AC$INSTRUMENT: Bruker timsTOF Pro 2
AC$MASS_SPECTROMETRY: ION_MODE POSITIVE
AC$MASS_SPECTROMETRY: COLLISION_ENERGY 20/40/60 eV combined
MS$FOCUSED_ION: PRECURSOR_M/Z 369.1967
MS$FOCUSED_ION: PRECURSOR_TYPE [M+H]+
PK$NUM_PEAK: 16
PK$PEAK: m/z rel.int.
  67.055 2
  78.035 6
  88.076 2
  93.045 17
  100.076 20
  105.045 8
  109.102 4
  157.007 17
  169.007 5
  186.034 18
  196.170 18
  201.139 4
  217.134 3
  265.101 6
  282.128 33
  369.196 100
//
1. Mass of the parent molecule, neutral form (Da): 368.1882
2. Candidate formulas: C25H24N2O (+1.5 ppm), C17H28N4O3S (+3.3 ppm), C18H21FN8 (+5.7 ppm), C21H30ClFO2 (-6.6 ppm), C14H30Cl2N6O (+9.8 ppm); 52 CHNOPSFCl formulas within 10 ppm
3. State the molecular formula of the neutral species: C17H28N4O3S
4. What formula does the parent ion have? C17H29N4O3S+
5. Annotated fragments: 282.128 C13H20N3O2S+; 196.170 C12H22NO+; 100.076 C5H10NO+
6. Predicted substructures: tertiary amine, sulfonamide, pyridine, morpholine
7. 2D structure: NS(=O)(=O)c1cccnc1NCC1(CN2CCOCC2)CCCCC1
